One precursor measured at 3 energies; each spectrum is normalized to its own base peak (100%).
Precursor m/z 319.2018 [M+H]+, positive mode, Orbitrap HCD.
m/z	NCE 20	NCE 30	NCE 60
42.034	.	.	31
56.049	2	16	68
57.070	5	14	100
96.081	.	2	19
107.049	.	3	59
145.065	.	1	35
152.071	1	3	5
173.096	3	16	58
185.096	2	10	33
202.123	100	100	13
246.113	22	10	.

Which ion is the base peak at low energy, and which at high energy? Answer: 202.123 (C13H16NO+) and 57.070 (C4H9+), respectively.
FORMULA	C18H26N2O3
SMILES	CC(C)(C)OC(=O)N1CCC2(CC1)CC(N)c1ccccc1O2
